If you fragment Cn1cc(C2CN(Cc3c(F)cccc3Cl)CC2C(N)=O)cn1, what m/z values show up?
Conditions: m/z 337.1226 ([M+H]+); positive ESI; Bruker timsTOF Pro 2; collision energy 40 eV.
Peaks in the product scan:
Product m/z:
95.061,121.077,143.006,148.088,149.072,266.087,292.101,320.097
Abundance:
0.08,0.05,1.00,0.03,0.05,0.08,0.02,0.03
Collision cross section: 175.1
